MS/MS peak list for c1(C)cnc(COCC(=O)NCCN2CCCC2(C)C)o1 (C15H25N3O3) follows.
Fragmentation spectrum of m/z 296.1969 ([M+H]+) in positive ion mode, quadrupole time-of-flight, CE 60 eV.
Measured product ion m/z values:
**Strong** 96.0448
**Medium** 100.0398 98.0606 102.0554
**Weak** 112.0397 84.0446
